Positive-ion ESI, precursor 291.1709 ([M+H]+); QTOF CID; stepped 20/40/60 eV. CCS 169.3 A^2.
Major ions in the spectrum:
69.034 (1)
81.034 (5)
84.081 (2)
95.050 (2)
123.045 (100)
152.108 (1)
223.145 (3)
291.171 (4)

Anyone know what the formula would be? C16H22N2O3. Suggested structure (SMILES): c1(C)oc(C)cc1C(=O)NC1CCN(C(=O)C2CC2)CC1.
